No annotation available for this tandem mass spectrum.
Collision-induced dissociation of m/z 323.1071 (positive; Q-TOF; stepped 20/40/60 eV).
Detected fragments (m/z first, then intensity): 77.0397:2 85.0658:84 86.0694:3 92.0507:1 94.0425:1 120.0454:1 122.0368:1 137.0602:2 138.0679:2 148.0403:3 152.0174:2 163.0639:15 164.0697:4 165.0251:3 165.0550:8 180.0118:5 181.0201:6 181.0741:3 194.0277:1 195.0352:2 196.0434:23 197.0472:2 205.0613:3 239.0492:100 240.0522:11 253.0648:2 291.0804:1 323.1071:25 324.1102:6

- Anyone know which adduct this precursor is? [M+H]+
- Write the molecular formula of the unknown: C15H18N2O4S
- Propose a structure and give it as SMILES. COc1ccc(-c2nnc(SC3CC(OC)C3)o2)cc1OC
